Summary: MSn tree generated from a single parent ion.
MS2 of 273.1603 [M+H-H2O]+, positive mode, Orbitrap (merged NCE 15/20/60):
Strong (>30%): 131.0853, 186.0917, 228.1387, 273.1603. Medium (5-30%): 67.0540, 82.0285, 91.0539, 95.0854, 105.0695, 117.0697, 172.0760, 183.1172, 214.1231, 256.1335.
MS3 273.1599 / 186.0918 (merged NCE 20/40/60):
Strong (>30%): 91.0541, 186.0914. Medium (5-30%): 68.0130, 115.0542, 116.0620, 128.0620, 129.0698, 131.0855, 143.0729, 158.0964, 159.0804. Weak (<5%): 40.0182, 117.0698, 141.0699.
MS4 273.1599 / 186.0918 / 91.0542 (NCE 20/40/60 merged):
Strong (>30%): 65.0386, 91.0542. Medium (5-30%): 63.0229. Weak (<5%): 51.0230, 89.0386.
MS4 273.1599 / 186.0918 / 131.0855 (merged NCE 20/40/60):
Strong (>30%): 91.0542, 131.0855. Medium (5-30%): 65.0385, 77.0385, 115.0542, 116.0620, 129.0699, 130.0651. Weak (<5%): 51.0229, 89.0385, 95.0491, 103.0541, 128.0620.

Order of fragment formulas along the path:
C16H21N2O2+, minus C4H9NO gives C12H12NO+, minus C5H5NO gives C7H7+
C16H21N2O2+, minus C4H9NO gives C12H12NO+, minus C2HNO gives C10H11+
Write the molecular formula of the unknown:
C16H22N2O3
Top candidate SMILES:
CC(=CC=CC=CCc1cnco1)C(O)C(C)(C)C(N)=O
What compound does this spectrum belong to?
Phthoxazolin
Family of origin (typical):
Streptomycetaceae
